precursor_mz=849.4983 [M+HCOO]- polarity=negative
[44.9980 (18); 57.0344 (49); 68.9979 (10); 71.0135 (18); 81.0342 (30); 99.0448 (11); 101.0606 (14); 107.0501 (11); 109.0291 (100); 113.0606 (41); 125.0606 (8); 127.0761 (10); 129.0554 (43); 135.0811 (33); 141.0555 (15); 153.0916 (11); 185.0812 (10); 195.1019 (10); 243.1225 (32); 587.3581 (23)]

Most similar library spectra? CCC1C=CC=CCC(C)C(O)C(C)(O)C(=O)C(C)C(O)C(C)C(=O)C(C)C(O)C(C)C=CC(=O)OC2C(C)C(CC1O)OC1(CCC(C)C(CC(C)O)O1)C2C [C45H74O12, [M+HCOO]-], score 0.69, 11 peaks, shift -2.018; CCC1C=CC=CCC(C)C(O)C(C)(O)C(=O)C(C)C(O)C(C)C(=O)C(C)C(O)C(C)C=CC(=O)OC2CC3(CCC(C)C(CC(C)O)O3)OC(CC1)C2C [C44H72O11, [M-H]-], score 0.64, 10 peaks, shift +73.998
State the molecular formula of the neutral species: C45H72O12
Chemical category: Phenylpropanoids and polyketides > Macrolides and analogues
Predicted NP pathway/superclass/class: Polyketides > Macrolides > Oligomycins
Structure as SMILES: C1(=O)CC(C)C(CC(C)O)OC12OC1CCC(CC)C=CC=CCC(C)C(O)C(C)(O)C(=O)C(C)C(O)C(C)C(=O)C(C)C(O)C(C)C=CC(=O)OC(C1C)C2C
Identified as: Oligomycin B
Most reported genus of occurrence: Streptomyces
Which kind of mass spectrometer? Orbitrap ID-X, MSn scans merged into one pseudo-MS2
CE: stepped or merged NCE 15/20/40/60
